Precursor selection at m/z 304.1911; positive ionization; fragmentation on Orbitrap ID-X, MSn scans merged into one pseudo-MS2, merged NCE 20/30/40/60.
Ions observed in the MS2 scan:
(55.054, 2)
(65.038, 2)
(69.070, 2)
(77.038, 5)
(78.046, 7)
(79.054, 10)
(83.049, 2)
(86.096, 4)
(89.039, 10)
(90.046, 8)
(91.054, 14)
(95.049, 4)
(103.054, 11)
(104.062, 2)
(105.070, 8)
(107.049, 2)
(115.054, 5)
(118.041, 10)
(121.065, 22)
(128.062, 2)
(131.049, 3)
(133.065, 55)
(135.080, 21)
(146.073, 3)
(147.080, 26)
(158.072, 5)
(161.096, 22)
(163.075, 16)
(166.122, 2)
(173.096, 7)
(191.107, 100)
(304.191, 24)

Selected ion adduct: [M+H]+. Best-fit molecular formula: C18H25NO3. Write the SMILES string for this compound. COc1ccc(C2(C(=O)N3CCCCC3)CCOCC2)cc1. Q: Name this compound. [4-(4-methoxyphenyl)oxan-4-yl]-piperidin-1-ylmethanone.
